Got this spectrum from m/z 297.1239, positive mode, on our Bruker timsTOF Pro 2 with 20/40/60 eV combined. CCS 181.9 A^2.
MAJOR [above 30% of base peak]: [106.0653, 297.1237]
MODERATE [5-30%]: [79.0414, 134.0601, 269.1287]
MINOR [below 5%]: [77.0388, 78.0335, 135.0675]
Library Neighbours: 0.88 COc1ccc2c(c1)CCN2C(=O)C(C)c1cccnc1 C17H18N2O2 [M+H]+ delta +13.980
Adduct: [M+H]+
Candidate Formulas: C12H19F3N2OS (-1.3 ppm), C8H18FN6O3P (+1.4 ppm), C17H16N2O3 (+1.8 ppm), C12H22FO5P (-7.6 ppm), C11H21ClN2O5 (+9.2 ppm); 35 CHNOPSFCl formulas within 10 ppm
Formula: C17H16N2O3
Fragments: 269.1287 C16H17N2O2+, 135.0675 C8H9NO+, 134.0601 C8H8NO+, 106.0653 C7H8N+, 79.0414 C5H5N+
Neutral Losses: CO (carbon monoxide) to 269.1287
Rdbe: 11
Smiles: CCc1cnccc1C(=O)Oc1ccc2c(c1)NC(=O)CC2
